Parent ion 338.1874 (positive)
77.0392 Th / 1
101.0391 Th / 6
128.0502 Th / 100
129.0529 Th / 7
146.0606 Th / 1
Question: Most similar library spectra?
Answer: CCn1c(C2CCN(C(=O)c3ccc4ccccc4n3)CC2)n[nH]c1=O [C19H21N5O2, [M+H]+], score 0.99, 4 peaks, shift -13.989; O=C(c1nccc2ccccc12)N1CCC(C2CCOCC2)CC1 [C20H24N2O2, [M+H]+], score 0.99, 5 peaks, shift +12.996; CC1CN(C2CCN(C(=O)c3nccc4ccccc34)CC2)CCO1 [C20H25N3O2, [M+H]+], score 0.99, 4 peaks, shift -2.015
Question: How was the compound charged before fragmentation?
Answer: [M+H]+
Question: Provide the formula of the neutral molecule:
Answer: C20H23N3O2
Question: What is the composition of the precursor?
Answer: C20H24N3O2+
Question: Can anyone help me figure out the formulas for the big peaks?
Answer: 128.0502 C9H6N+
Question: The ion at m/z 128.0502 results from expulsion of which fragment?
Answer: C11H18N2O2
Question: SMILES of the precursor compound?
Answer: O=C(c1nccc2ccccc12)N1CCC(C(=O)N2CCCC2)CC1
Question: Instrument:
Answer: Bruker timsTOF Pro 2
Question: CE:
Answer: 60 eV
Question: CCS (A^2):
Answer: 177.7
